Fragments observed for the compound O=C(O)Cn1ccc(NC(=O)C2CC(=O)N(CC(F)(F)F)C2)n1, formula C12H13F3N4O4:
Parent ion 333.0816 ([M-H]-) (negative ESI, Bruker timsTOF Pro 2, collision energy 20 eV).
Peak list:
333.0817 24 C12H12F3N4O4-
269.0856 100 C11H11F2N4O2-
209.0542 12 C7H8F3N2O2-
190.0612 9 C9H8N3O2-
189.0482 14 C7H7F2N2O2-
178.0626 54 C8H8N3O2-
172.0215 5 C7H4F2NO2-
160.0217 2 C6H4F2NO2-
98.0239 4 C4H4NO2-
Collision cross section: 167.3
